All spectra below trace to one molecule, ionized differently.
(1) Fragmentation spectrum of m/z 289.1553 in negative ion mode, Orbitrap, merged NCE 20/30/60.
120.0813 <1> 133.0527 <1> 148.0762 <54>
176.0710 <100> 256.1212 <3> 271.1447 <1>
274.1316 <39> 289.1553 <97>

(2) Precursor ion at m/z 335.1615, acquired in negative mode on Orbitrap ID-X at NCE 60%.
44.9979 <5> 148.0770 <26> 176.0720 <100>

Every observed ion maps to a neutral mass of 290.1626 from 289.1553 as [M-H]-; 290.1633 from 335.1615 as [M+HCOO]-.
FORMULA	C16H22N2O3
FRAGMENTS	from the [M-H]- precursor, 274.1316 C15H18N2O3-; 176.0710 C10H10NO2-; 148.0762 C9H10NO-
SMILES	COc1cc(C)c(NC(=O)C2CCCC(=O)N2)c(C)c1C
